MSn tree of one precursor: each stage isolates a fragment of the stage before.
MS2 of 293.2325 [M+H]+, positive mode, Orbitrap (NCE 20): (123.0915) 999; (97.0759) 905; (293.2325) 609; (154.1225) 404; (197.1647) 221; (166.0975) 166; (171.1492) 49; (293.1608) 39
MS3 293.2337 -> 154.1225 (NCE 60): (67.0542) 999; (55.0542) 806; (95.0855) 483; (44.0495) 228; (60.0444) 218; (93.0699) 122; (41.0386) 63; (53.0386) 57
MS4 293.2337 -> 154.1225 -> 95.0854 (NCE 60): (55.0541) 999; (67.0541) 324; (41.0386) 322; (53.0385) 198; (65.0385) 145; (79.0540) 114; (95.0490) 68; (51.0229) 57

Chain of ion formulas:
C16H29N4O+ -(C7H13N3)-> C9H16NO+ -(C2H5NO)-> C7H11+
{"formula": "C16H28N4O", "smiles": "Cc1c(C(C)NC(=O)N(C)CC2CCCCC2)cnn1C"}
